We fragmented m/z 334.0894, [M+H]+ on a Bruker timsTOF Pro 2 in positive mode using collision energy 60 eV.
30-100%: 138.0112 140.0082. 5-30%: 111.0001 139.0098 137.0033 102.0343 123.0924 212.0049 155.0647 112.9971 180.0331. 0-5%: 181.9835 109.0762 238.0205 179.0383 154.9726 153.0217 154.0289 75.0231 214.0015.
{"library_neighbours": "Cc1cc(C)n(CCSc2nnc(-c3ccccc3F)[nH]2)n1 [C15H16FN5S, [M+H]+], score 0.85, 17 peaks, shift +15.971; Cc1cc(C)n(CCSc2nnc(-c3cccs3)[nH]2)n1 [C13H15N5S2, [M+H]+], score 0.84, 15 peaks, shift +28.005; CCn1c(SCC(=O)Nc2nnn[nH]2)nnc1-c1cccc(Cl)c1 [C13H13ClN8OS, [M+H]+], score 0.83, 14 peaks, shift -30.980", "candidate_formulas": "C15H16ClN5S (+1.9 ppm), C11H15F4NO6 (-4.3 ppm), C17H17Cl2N3 (+6.5 ppm), C12H16FN3O5S (+8.0 ppm); 78 CHNOPSFCl formulas within 10 ppm", "formula": "C15H16ClN5S", "rdbe": "10", "name": "3-(4-chlorophenyl)-5-{[2-(3,5-dimethyl-1H-pyrazol-1-yl)ethyl]sulfanyl}-4H-1,2,4-triazole", "smiles": "c1cc(Cl)ccc1-c1nnc(SCCn2nc(C)cc2C)[nH]1"}
